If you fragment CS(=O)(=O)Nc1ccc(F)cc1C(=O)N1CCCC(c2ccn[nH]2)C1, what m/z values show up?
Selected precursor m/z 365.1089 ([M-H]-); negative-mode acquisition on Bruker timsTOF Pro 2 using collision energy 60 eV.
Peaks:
Major (>30%): m/z 106.0531 110.0401 121.0769 135.0362 148.0878
Moderate (5-30%): m/z 93.0455 115.0301 119.0614 133.0771 150.1039 153.0469 163.0316
